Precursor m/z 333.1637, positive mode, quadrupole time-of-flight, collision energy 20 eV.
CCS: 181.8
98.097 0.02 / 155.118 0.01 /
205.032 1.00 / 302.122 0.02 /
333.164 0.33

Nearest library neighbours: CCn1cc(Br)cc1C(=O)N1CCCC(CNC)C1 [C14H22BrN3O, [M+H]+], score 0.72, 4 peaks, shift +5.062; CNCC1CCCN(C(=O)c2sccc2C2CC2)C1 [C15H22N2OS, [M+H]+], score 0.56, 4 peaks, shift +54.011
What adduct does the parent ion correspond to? [M+H]+
Formula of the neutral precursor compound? C18H24N2O2S
Give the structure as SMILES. COc1ccc2sc(C(=O)N3CCC(CNC)CC3)c(C)c2c1
